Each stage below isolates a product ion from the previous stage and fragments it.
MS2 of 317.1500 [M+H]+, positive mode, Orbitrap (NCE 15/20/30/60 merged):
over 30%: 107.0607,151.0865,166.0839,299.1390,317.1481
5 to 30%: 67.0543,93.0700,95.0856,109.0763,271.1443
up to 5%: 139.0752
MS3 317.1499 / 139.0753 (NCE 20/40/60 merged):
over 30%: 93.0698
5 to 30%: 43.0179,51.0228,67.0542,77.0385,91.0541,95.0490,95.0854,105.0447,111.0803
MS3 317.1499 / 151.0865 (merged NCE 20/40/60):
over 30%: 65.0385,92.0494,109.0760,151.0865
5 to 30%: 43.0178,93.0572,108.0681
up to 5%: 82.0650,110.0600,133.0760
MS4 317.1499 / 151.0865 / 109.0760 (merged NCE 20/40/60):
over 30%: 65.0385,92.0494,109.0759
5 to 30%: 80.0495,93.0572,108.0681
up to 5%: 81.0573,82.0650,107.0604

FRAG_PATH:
C17H21N2O4+, minus C9H10N2O2 gives C8H11O2+
C17H21N2O4+, minus C9H10O3 gives C8H11N2O+, minus C2H2O gives C6H9N2+
{"formula": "C17H20N2O4", "smiles": "CC(=O)Nc1ccc(NC(=O)C2CC(C)=CCC2C(=O)O)cc1"}
